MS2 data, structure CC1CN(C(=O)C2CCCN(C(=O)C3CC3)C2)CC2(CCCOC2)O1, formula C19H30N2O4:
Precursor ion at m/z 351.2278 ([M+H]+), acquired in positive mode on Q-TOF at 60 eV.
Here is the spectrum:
large (30-100%): 84.0816 [C5H10N+],112.0763 [C6H10NO+]
medium (5-30%): 69.0345 [C4H5O+],88.0763 [C4H10NO+],97.0653 [C6H9O+],254.1754 [C14H24NO3+]
small (0-5%): 152.1077 [C9H14NO+]
